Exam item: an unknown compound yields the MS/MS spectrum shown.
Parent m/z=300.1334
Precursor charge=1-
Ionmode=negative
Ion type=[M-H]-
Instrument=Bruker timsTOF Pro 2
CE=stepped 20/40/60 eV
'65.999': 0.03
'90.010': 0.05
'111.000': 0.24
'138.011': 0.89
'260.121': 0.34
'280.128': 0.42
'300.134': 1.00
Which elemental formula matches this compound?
C14H18F3N3O
Inferred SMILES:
N(C(=O)C1CC1C1CCCCC1)c1c[nH]nc1C(F)(F)F
